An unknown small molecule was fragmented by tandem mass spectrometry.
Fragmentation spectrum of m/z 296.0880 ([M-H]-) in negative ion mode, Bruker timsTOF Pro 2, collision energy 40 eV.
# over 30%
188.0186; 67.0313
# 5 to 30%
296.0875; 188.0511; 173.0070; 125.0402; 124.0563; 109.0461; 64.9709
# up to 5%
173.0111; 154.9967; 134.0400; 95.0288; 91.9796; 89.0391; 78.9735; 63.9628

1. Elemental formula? C13H16FN3O2S
2. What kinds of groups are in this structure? sulfonamide, benzene ring, imidazole, aryl fluoride
3. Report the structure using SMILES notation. c1c(F)ccc(C)c1S(=O)(=O)NCCCn1ccnc1
